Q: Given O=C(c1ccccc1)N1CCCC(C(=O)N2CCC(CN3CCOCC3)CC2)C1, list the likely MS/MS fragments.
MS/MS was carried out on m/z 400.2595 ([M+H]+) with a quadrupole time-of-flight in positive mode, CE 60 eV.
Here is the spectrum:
# INTENSE (above 30% of base peak)
105.0344
# MODERATE (5-30%)
77.0393 / 98.0971
# FAINT (below 5%)
188.1077
